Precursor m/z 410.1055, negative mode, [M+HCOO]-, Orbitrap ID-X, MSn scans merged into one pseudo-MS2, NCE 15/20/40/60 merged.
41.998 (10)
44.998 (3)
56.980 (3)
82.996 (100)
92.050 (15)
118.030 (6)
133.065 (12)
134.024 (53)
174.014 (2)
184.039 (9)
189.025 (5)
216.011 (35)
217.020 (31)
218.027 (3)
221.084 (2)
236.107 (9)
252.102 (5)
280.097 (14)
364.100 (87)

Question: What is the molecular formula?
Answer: C21H19NO3S
Question: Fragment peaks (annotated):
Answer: 364.100 C21H18NO3S-; 280.097 C17H14NO3-; 216.011 C11H6NO2S-; 134.024 C7H4NO2-; 133.065 C9H9O-; 92.050 C6H6N-; 82.996 C4H3S-; 41.998 CNO-
Question: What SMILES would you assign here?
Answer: Cc1ccc(C(=O)COc2cccc(NC(=O)c3cccs3)c2)cc1C
